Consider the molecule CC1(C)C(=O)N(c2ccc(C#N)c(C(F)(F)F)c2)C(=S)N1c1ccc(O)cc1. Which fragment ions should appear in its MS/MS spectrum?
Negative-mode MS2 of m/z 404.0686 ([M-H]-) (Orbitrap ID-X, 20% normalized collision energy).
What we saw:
strong (>30%): 210.0285 404.0719
medium (5-30%): 57.9750 118.0293 192.0487 334.0287
weak (<5%): 41.9979
